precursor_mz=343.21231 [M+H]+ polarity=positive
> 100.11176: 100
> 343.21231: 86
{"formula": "C19H26N4O2", "precursor_ion": "C19H27N4O2+", "fragments": "100.11176 C6H14N+", "rdbe": "9", "smiles": "CCOC(=O)c1c(C)nc2n(CCN(CC)CC)c3ccccc3n12", "instrument": "Orbitrap ID-X", "collision_energy": "20% (normalized)"}
